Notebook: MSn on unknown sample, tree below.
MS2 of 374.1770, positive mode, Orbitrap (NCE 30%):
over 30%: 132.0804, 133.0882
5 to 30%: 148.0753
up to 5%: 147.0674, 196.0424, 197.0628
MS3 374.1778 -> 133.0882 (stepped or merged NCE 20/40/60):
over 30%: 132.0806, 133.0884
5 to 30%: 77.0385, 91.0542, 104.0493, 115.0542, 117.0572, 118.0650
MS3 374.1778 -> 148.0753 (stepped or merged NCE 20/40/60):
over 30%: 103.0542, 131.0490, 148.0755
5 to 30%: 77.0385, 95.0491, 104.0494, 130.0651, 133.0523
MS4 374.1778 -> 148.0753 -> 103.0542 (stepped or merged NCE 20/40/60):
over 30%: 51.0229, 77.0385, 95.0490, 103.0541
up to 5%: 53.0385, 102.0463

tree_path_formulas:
C21H28NO3S+ -(C12H17O3S)-> C9H11N+
1. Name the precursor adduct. [M+H]+
2. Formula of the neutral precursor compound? C21H27NO3S
3. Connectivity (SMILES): CCOc1cc(C)c(C(C)C)cc1S(=O)(=O)N1CCCc2ccccc21
